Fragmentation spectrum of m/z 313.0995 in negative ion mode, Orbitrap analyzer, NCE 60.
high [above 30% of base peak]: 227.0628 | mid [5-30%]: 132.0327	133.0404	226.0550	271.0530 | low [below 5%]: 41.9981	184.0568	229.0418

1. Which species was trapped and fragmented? [M-H]-
2. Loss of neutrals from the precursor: C3H6 (propene) to 271.0530
3. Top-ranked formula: C17H15FN2O3
4. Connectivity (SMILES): c12cc(C(=O)OC(C)C)ccc1n(-c1ccc(F)cc1)c(=O)[nH]2
